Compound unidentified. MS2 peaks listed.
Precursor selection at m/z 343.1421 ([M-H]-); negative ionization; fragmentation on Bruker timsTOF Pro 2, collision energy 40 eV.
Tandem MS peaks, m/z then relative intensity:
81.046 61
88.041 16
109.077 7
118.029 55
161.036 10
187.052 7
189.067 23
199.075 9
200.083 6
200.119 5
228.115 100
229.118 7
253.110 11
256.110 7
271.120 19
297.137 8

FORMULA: C17H20N4O4
NAME: 2-{[4-(1-ethyl-3-methyl-1H-pyrazole-5-amido)phenyl]formamido}propanoic acid
SMILES: CCn1nc(C)cc1C(=O)Nc1ccc(C(=O)NC(C)C(=O)O)cc1
